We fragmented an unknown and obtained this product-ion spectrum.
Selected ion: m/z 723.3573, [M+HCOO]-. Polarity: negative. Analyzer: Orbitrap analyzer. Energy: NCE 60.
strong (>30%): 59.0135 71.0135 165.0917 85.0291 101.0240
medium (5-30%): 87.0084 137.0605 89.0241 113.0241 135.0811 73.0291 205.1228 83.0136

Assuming [M+HCOO]-, subtracting the adduct gives 723.3573 - 44.9982 = 678.3591 Da for the neutral.
Mass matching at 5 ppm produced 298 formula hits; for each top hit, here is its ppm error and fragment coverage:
C34H53F3O10 0.0 ppm, 100%
C40H54O7S +0.1 ppm, 100%
C38H48F2N4O5 -0.3 ppm, 100%
C32H50N6O10 +0.4 ppm, 100%
C36H54O12 -3.6 ppm, 100%
Rather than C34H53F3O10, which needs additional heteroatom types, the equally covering C36H54O12 is selected (-3.6 ppm, RDBE 10).
Interpreting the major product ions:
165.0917 C10H13O2-, loss of C27H42O12
137.0605 C8H9O2-, loss of C29H46O12
113.0241 C5H5O3-, loss of C32H50O11; hexuronic-acid or hexose ring fragment
101.0240 C4H5O3-, loss of C33H50O11
89.0241 C3H5O3-, loss of C34H50O11
87.0084 C3H3O3-, loss of C34H52O11
85.0291 C4H5O2-, loss of C33H50O12
71.0135 C3H3O2-, loss of C34H52O12
59.0135 C2H3O2-, loss of C35H52O12; acetate or sugar cross-ring ion
These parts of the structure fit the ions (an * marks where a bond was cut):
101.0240 *C(O)C(O)C(*)CO
71.0135 *C(=O)C(*)(C)O
The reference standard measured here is arvenin III, C36H54O12, CC(C)(O)C=CC(=O)C(C)(O)C1C(O)CC2(C)C3CC=C4C(CC(OC5OC(CO)C(O)C(O)C5O)C(=O)C4(C)C)C3(C)C(=O)CC12C.
Closely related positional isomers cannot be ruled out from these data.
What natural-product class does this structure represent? Terpenoids / Triterpenoids
